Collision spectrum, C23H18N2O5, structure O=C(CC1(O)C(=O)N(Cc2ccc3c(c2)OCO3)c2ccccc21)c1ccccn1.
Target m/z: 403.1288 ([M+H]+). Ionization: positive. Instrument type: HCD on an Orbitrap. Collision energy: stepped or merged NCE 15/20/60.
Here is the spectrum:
**high [30-100%]** 135.0437 / 385.1177
**mid [5-30%]** 96.0440 / 403.1283 / 122.0596
**low [0-5%]** 263.0813 / 79.0538 / 240.0653
